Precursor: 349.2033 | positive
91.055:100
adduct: [M+H]+
neutral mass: 348.1950
candidate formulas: C21H24N4O (+2.9 ppm), C13H28F4N4S (-3.0 ppm), C13H25F5N4O (+3.4 ppm), C18H30F2O2S (+7.4 ppm); 32 CHNOPSFCl formulas within 10 ppm
formula: C21H24N4O
precursor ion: C21H25N4O+
fragments: 91.055 C7H7+
rdbe: 12
smiles: CC1CN(Cc2ccccc2)CCC1N(C)C(=O)c1ccc(C#N)cn1
instrument: Bruker timsTOF Pro 2
collision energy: 60 eV
ccs: 189.1
